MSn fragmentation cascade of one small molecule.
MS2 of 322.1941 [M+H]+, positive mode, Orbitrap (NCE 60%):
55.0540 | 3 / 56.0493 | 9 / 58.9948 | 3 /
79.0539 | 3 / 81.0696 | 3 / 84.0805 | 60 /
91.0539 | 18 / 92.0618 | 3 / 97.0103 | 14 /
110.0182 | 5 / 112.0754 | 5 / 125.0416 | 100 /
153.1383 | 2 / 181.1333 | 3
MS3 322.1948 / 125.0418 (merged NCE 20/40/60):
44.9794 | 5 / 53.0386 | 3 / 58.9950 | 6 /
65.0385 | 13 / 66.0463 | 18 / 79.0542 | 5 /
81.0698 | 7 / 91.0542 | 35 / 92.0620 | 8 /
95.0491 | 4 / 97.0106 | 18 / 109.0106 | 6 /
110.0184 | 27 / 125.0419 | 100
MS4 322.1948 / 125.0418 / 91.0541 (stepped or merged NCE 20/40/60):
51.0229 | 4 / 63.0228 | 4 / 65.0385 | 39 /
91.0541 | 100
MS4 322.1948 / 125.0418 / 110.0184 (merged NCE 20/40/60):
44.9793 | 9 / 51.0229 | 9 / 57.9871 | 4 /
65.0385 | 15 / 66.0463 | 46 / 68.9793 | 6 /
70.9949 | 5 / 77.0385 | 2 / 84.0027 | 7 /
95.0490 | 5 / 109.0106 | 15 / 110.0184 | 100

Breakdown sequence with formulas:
C17H28N3OS+, minus C10H19N3O gives C7H9S+, minus H2S gives C7H7+
C17H28N3OS+, minus C10H19N3O gives C7H9S+, minus CH3 gives C6H6S+
FORMULA: C17H27N3OS
SMILES: CCc1ccc(CNC(=O)N2CCCC(N3CCCC3)C2)s1
